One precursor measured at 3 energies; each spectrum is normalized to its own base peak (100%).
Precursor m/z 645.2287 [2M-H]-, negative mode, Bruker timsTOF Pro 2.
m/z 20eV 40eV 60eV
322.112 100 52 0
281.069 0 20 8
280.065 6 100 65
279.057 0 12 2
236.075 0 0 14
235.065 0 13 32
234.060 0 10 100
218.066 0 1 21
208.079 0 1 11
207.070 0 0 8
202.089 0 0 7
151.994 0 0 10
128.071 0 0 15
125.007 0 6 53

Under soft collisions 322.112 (C16H20NO4S-) leads; under hard collisions 234.060 (C12H12NO2S-) leads.
Question: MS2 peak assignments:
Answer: 322.112 C16H20NO4S-; 280.065 C13H14NO4S-; 236.075 C12H14NO2S-; 234.060 C12H12NO2S-; 218.066 C12H12NOS-; 208.079 C11H14NOS-; 128.071 C6H10NO2-; 125.007 C6H5OS-
Question: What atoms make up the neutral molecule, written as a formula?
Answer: C16H21NO4S
Question: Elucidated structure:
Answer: CC(C)S(=O)c1ccc(C(=O)N2CCCCC2C(=O)O)cc1
